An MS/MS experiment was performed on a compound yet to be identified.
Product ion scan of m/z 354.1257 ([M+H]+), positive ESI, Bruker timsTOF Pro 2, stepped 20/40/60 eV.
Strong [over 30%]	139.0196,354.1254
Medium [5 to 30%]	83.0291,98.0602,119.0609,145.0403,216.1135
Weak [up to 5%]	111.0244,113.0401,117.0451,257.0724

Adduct [M+H]+ -> M = 354.1257 - 1.0073 = 353.1184 Da
85 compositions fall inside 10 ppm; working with C19H16FN3O3 (+2.4 ppm; RDBE 13).
Observed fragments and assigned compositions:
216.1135 C12H14N3O+, loss of C7H3FO2
139.0196 C7H4FO2+, loss of C12H13N3O
111.0244 C6H4FO+, loss of C13H13N3O2
83.0291 C5H4F+, loss of C14H13N3O3
Fragment-to-structure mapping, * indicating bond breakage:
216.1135 *Nc1cccc(-c2nc(CC)cc(=O)[nH]2)c1
139.0196 *C(=O)c1ccc(O)cc1F
111.0244 *c1ccc(O)cc1F
ID: CCc1cc(=O)[nH]c(-c2cccc(NC(=O)c3ccc(O)cc3F)c2)n1  FORMULA: C19H16FN3O3
